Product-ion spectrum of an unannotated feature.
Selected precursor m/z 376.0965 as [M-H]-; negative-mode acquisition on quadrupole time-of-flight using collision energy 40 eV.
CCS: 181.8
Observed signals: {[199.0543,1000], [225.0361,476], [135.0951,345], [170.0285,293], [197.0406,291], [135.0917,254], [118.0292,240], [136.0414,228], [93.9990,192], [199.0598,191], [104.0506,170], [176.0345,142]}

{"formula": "C17H19N3O5S", "smiles": "CNS(=O)(=O)c1cccc(CNC(=O)NCc2ccc3c(c2)OCO3)c1"}
